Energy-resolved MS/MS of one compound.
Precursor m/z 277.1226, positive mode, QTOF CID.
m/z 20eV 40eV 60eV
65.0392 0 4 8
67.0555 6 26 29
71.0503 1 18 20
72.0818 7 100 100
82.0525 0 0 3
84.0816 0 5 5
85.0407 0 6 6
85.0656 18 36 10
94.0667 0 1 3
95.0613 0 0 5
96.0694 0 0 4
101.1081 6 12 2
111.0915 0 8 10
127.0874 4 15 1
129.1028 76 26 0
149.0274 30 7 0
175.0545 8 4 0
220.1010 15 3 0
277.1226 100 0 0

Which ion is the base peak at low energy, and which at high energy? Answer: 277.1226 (C11H21N2O4S+) and 72.0818 (C4H10N+), respectively.
Q: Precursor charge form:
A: [M+H]+
Q: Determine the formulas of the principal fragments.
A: 220.1010 C9H18NO3S+; 149.0274 C5H9O3S+; 129.1028 C6H13N2O+; 127.0874 C6H11N2O+; 111.0915 C6H11N2+; 101.1081 C5H13N2+; 85.0656 C5H9O+; 72.0818 C4H10N+
Q: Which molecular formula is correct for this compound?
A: C11H20N2O4S
Q: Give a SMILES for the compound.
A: CC1(C)CNC(=O)C1NS(=O)(=O)CC1CCCO1
